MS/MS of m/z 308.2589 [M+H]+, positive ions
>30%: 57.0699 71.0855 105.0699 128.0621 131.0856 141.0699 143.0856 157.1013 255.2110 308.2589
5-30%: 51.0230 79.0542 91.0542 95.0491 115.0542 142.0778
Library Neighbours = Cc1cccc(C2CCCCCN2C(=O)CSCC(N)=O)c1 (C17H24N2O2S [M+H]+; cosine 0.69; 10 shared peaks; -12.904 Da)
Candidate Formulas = C12H33N7S (-0.6 ppm), C19H33NO2 (+1.6 ppm), C14H34ClN5 (+4.4 ppm); 4 CHNOPSFCl formulas within 5 ppm
Formula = C19H33NO2
Diagnostic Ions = 91.0542 = benzyl/tropylium; 57.0699 = butyl cation
Class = Amines
Smiles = CCCCCCCCc1ccc(CCC(N)(CO)CO)cc1
Name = Fingolimod
Instrument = Orbitrap ID-X, MSn scans merged into one pseudo-MS2
Collision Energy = merged NCE 20/30/40/60
